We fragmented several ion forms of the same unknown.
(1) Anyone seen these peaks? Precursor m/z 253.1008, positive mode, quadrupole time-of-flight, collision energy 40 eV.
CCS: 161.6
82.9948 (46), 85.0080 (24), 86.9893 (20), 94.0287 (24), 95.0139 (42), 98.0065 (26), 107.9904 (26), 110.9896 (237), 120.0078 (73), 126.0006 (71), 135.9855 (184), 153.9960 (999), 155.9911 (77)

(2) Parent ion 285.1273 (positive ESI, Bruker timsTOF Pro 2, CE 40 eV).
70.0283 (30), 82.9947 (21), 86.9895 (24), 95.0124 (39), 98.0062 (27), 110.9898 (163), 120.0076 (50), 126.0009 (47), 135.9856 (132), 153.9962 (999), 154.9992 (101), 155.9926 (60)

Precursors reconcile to 284.1197 from 253.1008 as [M+H-CH3OH]+; 284.1200 from 285.1273 as [M+H]+.
Chemical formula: C13H20N2O3S
Determine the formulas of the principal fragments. from the [M+H]+ precursor, 153.9962 C6H4NO2S+; 135.9856 C6H2NOS+; 126.0009 C5H4NOS+; 110.9898 C5H3OS+; 95.0124 C5H3O2+
Which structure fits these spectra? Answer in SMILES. CCCCC(COC)NC(=O)c1cc(C(N)=O)cs1
